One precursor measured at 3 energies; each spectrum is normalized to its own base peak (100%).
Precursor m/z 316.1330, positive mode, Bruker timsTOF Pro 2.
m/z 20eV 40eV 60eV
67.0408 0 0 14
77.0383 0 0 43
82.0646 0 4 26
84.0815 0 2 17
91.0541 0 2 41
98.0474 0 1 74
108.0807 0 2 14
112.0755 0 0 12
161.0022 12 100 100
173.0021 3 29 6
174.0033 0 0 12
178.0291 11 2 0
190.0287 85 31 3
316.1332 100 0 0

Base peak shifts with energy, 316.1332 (C13H22N3O4S+) first, then 161.0022 (C4H5N2O3S+) at the top of the ramp.
ADDUCT: [M+H]+
FRAGMENTS: 173.0021 C5H5N2O3S+; 161.0022 C4H5N2O3S+; 112.0755 C6H10NO+; 108.0807 C7H10N+; 98.0474 C4H6N2O+; 91.0541 C7H7+; 84.0815 C5H10N+; 82.0646 C5H8N+
FORMULA: C13H21N3O4S
SMILES: Cc1onc(N)c1S(=O)(=O)N1CCC(C2CCCO2)CC1
